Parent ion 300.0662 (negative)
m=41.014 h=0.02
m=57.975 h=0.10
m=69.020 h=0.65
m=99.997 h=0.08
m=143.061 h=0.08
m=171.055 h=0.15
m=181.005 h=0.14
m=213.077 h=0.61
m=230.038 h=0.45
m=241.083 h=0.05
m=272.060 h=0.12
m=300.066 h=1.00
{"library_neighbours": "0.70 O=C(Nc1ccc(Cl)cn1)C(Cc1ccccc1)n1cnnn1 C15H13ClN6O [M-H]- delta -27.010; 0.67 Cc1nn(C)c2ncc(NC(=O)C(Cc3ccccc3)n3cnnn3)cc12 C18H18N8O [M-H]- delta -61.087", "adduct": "[M-H]-", "candidate_formulas": "C11H13ClFN5O2 (-2.3 ppm), C12H11N7OS (-3.7 ppm), C13H17Cl2N3O (-4.6 ppm), C9H20NO6PS (-4.7 ppm); 26 CHNOPSFCl formulas within 5 ppm", "formula": "C12H11N7OS", "smiles": "O=C(Nc1nncs1)C(Cc1ccccc1)n1cnnn1", "instrument": "Orbitrap ID-X", "collision_energy": "20% (normalized)"}
